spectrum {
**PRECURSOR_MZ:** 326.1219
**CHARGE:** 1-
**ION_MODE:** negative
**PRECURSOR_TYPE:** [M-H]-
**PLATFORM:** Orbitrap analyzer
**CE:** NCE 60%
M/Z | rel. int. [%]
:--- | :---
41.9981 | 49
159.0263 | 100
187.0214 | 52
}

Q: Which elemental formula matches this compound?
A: C19H21NO2S
Q: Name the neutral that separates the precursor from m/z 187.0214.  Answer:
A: C8H13NO
Q: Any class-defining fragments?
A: 41.9981 = cyanate
Q: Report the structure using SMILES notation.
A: O=C(NCC(O)c1ccc(-c2cccs2)cc1)C1CC=CCC1
